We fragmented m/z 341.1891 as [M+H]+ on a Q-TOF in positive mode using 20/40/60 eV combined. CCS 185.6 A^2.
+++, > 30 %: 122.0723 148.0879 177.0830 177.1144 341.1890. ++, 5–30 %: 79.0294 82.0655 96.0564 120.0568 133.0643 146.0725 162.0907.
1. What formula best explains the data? C18H21FN6
2. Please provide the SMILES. CCn1c(CN2CCN(c3ncccn3)CC2)nc2cc(F)ccc21
